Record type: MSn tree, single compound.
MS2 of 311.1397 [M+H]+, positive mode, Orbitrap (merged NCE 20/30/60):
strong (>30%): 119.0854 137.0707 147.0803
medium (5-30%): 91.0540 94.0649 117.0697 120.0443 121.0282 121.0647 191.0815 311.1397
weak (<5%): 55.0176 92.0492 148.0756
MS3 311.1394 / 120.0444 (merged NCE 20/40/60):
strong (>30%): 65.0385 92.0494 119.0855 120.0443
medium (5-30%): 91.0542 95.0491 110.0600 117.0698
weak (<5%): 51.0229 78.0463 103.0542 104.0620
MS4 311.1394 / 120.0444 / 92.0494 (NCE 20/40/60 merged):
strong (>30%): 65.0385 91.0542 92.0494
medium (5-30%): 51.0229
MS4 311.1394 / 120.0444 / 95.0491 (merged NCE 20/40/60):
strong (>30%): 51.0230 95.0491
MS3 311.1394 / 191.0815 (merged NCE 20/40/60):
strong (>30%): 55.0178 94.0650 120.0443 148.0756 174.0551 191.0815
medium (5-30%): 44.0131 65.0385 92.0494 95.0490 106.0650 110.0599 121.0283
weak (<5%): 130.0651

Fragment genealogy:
C18H19N2O3+, minus C11H13NO2 gives C7H6NO+, minus CO gives C6H6N+
C18H19N2O3+, minus C8H8O gives C10H11N2O2+
Formula: C18H18N2O3
Smiles: Cc1ccc2c(c1)CCC(C(=O)Nc1ccc(C(N)=O)cc1)O2
Name: N-(4-carbamoylphenyl)-6-methyl-3,4-dihydro-2H-1-benzopyran-2-carboxamide
